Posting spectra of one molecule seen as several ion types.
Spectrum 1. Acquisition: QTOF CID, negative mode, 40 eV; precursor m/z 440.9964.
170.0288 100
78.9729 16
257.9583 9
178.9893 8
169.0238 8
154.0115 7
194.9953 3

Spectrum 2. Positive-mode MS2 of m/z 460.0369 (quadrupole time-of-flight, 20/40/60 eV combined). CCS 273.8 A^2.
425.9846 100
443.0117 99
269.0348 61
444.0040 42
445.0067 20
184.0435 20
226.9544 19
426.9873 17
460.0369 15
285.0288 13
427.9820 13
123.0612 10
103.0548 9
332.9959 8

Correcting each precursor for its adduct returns 442.0037 from 440.9964 as [M-H]-; 442.0031 from 460.0369 as [M+NH4]+.
- Molecular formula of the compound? C15H14ClF3N2O4S2
- Assigned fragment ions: from the [M-H]- precursor, 78.9729 HNO2S-
- SMILES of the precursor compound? O=S(N)(=O)c1ccc(CCNS(=O)(=O)c2ccc(Cl)cc2C(F)(F)F)cc1
